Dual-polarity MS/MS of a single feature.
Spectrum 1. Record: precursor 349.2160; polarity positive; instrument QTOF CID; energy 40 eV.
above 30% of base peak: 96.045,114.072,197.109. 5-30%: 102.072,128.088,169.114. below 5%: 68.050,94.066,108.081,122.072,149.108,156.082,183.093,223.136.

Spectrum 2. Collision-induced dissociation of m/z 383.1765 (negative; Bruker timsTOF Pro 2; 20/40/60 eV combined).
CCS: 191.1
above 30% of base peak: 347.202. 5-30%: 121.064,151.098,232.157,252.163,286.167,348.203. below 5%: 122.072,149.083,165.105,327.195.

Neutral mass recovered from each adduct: 348.2087 from 349.2160 as [M+H]+; 348.2071 from 383.1765 as [M+Cl]-.
formula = C17H25FN6O
fragments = from the [M+H]+ precursor, 197.109 C10H14FN2O+, 128.088 C7H11FN+, 114.072 C6H9FN+, 102.072 C5H9FN+, 96.045 C5H6NO+
smiles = Cc1cc(CN2CC(F)CC2CN(C)Cc2nc(C3CC3)n[nH]2)on1
